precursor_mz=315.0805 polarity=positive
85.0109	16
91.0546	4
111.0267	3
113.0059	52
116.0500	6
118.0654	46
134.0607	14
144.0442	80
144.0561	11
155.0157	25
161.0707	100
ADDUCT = [M+H]+
FORMULA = C16H14N2O3S
PRECURSOR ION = C16H15N2O3S+
RDBE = 11
SMILES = O=C(O)CC(NC(=O)c1ccc2cc[nH]c2c1)c1cccs1
INSTRUMENT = Orbitrap ID-X
COLLISION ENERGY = merged NCE 15/20/60
